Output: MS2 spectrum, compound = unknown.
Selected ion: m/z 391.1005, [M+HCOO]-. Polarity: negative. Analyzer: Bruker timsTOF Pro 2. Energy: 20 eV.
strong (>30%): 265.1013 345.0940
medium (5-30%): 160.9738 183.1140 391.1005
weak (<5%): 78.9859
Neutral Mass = 346.1021
Precursor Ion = C15H23N2O6S2-
Fragments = 345.0940 C14H21N2O4S2-, 265.1013 C13H17N2O2S-, 183.1140 C9H15N2O2-
Neutral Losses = CH2O2 (formic acid from the adduct) to 345.0940
Formula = C14H22N2O4S2
Rdbe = 5
Groups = sulfone, methoxy, urea, thiophene
Smiles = COCC1(CNC(=O)NCc2ccc(S(C)(=O)=O)s2)CCC1
